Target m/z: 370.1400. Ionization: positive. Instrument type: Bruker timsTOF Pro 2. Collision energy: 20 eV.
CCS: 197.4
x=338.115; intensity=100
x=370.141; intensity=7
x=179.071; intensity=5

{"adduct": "[M+H]+", "candidate_formulas": "C19H19N3O5 (+0.7 ppm), C13H28N3O3PS2 (+4.7 ppm), C10H18F3N9OS (+5.4 ppm); 95 CHNOPSFCl formulas within 10 ppm", "formula": "C19H19N3O5", "precursor_ion": "C19H20N3O5+", "neutral_losses": "CH4O (methanol) to 338.115", "name": "methyl 5-(3,5-dimethoxy-4-methylbenzamido)-1H-indazole-3-carboxylate", "smiles": "COC(=O)c1n[nH]c2ccc(NC(=O)c3cc(OC)c(C)c(OC)c3)cc12"}
